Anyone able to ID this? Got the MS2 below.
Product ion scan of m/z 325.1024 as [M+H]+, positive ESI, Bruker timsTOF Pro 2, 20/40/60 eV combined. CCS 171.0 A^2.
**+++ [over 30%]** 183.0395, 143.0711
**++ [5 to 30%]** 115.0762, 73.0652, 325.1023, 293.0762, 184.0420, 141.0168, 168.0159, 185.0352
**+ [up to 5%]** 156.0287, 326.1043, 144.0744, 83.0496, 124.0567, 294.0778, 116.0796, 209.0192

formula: C15H17FN2O3S
smiles: COC(=O)CC(C)CC(=O)Nc1nc2c(C)c(F)ccc2s1
